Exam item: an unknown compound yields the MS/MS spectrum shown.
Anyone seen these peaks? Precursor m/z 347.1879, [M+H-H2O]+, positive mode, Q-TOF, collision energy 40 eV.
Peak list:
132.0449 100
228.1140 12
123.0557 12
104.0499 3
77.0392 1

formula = C21H24N4O2
smiles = CCN(CC(=O)Nc1cccc(NC(C)=O)c1)Cc1ccc2[nH]ccc2c1
